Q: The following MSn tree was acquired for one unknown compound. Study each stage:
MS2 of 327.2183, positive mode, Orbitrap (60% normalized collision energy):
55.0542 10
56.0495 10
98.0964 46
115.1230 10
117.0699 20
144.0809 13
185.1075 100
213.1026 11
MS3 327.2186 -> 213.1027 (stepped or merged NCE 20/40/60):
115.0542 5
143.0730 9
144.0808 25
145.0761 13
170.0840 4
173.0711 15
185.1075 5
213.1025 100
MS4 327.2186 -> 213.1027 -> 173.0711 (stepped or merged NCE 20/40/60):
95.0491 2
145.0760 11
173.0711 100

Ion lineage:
C19H27N4O+ -(C6H14N2)-> C13H13N2O+ -(C3H4)-> C10H9N2O+
1. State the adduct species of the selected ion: [M+H]+
2. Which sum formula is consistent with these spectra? C19H26N4O
3. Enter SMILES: Cc1cc(C)n(-c2ccc(CC(=O)N3CC(CN)CC3C)cc2)n1
